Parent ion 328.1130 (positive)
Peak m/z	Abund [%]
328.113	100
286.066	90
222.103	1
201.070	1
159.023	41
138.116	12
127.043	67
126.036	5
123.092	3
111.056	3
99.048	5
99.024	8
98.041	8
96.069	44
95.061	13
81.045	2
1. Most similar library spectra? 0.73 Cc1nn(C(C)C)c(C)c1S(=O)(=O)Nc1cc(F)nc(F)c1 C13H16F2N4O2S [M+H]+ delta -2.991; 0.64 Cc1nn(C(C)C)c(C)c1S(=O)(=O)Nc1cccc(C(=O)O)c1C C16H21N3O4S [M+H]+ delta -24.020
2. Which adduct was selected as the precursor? [M+H]+
3. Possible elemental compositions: C14H18FN3O3S (+1.3 ppm), C14H21N3O2S2 (-5.5 ppm), C10H18FN3O8 (-6.3 ppm), C14H18F5NS (-7.0 ppm); 56 CHNOPSFCl formulas within 10 ppm
4. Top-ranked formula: C14H18FN3O3S
5. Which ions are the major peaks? 286.066 C11H13FN3O3S+, 138.116 C8H14N2+, 98.041 C5H5FN+, 96.069 C5H8N2+, 95.061 C5H7N2+
6. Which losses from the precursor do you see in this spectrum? C3H6 (propene) to 286.066
7. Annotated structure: Cc1nn(C(C)C)c(C)c1S(=O)(=O)Nc1cc(O)ccc1F
8. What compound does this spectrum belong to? N-(2-fluoro-5-hydroxyphenyl)-3,5-dimethyl-1-(propan-2-yl)-1H-pyrazole-4-sulfonamide
9. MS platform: Bruker timsTOF Pro 2
10. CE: stepped 20/40/60 eV
11. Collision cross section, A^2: 171.2
